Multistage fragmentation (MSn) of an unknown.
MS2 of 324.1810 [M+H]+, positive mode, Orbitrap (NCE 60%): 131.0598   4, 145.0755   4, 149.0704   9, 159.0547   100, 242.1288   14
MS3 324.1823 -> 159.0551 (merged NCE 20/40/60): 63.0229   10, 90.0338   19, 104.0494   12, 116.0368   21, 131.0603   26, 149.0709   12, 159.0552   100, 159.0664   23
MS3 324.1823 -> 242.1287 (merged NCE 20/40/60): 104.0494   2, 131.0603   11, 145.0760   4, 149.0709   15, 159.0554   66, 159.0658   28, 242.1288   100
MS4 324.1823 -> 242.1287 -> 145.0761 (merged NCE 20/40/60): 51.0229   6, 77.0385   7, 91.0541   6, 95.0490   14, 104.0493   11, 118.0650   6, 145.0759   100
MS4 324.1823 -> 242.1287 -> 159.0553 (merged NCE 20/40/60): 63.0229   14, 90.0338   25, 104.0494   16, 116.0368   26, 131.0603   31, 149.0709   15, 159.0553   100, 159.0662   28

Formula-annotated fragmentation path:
C18H22N5O+ -(C9H15N3)-> C9H7N2O+
C18H22N5O+ -(C4H6N2)-> C14H16N3O+ -(C5H7NO)-> C9H9N2+
C18H22N5O+ -(C4H6N2)-> C14H16N3O+ -(C5H9N)-> C9H7N2O+
1. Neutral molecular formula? C18H21N5O
2. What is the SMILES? Cc1nccn1CC1CCCN1C(=O)c1ccc2c(c1)ncn2C
